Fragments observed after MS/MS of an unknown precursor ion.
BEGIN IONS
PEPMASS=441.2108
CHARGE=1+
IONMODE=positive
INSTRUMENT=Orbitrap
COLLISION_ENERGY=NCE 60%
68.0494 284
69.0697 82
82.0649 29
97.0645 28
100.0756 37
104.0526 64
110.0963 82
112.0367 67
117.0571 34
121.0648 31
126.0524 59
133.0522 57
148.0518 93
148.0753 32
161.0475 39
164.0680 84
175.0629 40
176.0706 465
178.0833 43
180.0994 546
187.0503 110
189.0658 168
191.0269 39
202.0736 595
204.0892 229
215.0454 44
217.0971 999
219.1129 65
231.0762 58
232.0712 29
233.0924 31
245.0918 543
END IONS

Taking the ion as [M+H]+, the neutral mass is 441.2108 - 1.0073 = 440.2035 Da.
73 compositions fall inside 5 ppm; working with C21H27F3N4O3 (0.0 ppm; RDBE 9).
Diagnostic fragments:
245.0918 C13H13N2O3+, loss of C8H15F3N2
217.0971 C12H13N2O2+, loss of C9H15F3N2O
202.0736 C11H10N2O2+, loss of C10H18F3N2O
180.0994 C8H13F3N+, loss of C13H15N3O3
68.0494 C4H6N+, loss of C17H22F3N3O3
Solution: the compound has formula C21H27F3N4O3 and SMILES Cn1nc(-c2cc(OC)ccc2OC)cc1C(=O)NCC1CCN(CC(F)(F)F)CC1.
